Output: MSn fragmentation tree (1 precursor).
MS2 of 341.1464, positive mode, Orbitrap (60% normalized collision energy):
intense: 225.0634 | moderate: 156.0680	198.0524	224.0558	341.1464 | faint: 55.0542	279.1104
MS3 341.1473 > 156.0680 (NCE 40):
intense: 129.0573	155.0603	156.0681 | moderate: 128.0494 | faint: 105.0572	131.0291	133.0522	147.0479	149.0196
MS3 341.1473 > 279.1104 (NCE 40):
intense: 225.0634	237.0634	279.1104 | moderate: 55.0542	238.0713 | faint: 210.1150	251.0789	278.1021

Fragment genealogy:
C17H20F3N2O2+ -(C7H12F3O2)-> C10H8N2+
C17H20F3N2O2+ -(C2H6O2)-> C15H14F3N2+
The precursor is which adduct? [M+H]+. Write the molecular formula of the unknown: C17H19F3N2O2. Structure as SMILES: OCCOC1CCN(c2ccnc3cc(C(F)(F)F)ccc23)CC1.
